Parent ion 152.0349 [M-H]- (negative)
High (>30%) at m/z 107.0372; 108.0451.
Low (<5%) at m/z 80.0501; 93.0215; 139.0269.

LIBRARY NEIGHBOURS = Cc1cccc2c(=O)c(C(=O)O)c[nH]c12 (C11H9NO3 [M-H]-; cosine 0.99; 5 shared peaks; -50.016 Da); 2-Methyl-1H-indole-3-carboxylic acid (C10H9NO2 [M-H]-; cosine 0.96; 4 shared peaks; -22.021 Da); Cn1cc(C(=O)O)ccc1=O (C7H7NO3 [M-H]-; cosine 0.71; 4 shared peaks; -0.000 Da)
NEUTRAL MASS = 153.0426
FORMULA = C7H7NO3
PRECURSOR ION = C7H6NO3-
FRAGMENTS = 139.0269 C6H5NO3-; 108.0451 C6H6NO-; 107.0372 C6H5NO-
GROUPS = carboxylic acid, pyridine
NAME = 4-hydroxy-5-methylpyridine-3-carboxylic acid
SMILES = Cc1c[nH]cc(C(=O)O)c1=O
INSTRUMENT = Orbitrap ID-X
COLLISION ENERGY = NCE 60%
